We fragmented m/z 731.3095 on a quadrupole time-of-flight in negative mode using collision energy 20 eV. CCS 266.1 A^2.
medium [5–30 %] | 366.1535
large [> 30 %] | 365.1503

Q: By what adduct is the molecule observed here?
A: [2M-H]-
Q: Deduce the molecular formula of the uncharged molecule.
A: C21H22N2O4
Q: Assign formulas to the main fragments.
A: 365.1503 C21H21N2O4-
